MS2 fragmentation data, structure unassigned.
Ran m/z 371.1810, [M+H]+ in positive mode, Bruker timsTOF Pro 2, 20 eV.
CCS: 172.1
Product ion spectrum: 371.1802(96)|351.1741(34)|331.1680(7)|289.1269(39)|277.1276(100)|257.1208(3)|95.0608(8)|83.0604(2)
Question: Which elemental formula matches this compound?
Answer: C16H21F3N6O
Question: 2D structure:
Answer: Cc1n[nH]cc1CNC(=O)N(C)CC1CCc2nc(C(F)(F)F)cn2C1
